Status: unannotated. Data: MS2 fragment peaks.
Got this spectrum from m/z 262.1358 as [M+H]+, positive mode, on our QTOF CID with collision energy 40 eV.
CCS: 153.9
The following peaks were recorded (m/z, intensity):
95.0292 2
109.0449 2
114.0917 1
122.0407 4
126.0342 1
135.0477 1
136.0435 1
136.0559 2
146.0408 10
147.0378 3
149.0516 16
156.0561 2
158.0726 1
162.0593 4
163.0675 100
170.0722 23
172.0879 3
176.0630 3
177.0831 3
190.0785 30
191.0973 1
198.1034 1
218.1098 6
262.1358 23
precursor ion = C14H17FN3O+
formula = C14H16FN3O
rdbe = 8
smiles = CC1(C)CN(c2ncnc3cccc(F)c23)CCO1
name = 4-(2,2-dimethylmorpholin-4-yl)-5-fluoroquinazoline
